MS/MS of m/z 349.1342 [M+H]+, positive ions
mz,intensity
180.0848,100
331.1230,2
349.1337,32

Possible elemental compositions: C8H22ClFN8O2S (+2.9 ppm), C16H20N4O3S (+3.8 ppm), C21H20N2OS (-7.8 ppm), C13H22ClFN6S (-8.6 ppm); 85 CHNOPSFCl formulas within 10 ppm
Candidate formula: C16H20N4O3S
Note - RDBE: 9
Notes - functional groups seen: carboxylic acid, amide, pyrazole, thiazole
What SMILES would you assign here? CC(NC(=O)c1c(C(=O)O)cnn1C)c1nc2c(s1)CCCCC2
Instrument: Bruker timsTOF Pro 2
CE: 20 eV
CCS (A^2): 181.2
